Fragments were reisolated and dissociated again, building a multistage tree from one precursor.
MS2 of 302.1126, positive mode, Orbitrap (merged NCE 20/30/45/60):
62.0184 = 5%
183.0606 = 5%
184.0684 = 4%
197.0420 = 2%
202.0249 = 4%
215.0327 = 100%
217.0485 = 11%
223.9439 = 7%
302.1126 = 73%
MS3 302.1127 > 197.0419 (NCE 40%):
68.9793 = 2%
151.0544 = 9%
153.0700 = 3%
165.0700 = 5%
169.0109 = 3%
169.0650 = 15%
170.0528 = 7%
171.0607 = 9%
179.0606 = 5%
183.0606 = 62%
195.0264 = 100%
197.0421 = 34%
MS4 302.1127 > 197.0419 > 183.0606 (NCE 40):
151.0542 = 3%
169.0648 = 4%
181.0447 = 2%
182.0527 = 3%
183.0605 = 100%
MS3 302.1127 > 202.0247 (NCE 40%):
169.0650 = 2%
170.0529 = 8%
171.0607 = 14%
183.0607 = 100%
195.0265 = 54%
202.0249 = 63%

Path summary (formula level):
C16H17FN3S+ -(C3H8FN3)-> C13H9S+
C16H17FN3S+ -(C4H10N3)-> C12H7FS+
Adduct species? [M+H]+. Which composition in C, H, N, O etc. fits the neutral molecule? C16H16FN3S. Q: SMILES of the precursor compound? C(NC1=NCCN1)c1ccccc1Sc1ccc(F)cc1.
